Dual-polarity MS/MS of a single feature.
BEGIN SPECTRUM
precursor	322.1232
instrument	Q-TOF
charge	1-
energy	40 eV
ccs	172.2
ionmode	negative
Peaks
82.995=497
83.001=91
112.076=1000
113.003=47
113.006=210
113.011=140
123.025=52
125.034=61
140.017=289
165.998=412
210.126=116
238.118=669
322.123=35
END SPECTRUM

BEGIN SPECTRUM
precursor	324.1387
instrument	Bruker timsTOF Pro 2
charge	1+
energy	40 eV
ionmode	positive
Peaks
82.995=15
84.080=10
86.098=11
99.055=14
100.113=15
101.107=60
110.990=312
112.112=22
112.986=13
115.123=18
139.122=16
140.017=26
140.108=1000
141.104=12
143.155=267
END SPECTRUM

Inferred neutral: 323.1305 from 322.1232 as [M-H]-, 323.1314 from 324.1387 as [M+H]+
- What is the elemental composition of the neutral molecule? C15H21N3O3S
- Which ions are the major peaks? from the [M-H]- precursor, 238.118 C11H16N3O3-, 165.998 C7H4NO2S-, 140.017 C6H6NOS-, 112.076 C6H10NO-, 82.995 C4H3S-
- Propose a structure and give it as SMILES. O=C(CNC(=O)c1ccsc1)NCCN1CCCCCC1=O
